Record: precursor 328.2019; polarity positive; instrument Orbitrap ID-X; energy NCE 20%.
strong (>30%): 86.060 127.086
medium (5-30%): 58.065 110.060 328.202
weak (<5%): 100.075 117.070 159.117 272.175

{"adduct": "[M+H]+", "formula": "C19H25N3O2", "smiles": "CCc1onc(C)c1NC(=O)NCC1CCc2ccccc2CC1"}
